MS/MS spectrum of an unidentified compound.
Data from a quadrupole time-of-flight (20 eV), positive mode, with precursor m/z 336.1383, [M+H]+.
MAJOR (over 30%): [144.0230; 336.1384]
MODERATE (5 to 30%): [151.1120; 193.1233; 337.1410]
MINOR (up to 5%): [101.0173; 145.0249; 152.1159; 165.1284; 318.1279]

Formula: C16H21N3O3S
Name: 2-[2-(3-hydroxyadamantan-1-yl)acetamido]-1,3-thiazole-5-carboxamide
Smiles: NC(=O)c1cnc(NC(=O)CC23CC4CC(CC(O)(C4)C2)C3)s1
